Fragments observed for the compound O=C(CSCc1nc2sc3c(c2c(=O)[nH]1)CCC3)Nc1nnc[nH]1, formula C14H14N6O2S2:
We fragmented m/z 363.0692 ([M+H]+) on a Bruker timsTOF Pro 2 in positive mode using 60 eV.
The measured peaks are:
productMz = [85.0510, 151.0332, 163.0327, 166.0322, 178.0325, 193.0433, 205.0432, 237.0153]
relInt = [0.215, 0.197, 0.200, 0.192, 1.000, 0.231, 0.954, 0.310]
label = ["C2H5N4+", "C7H7N2S+", "C8H7N2S+", "", "", "C9H9N2OS+", "C10H9N2OS+", "C10H9N2OS2+"]
Ion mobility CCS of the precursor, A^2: 180.8
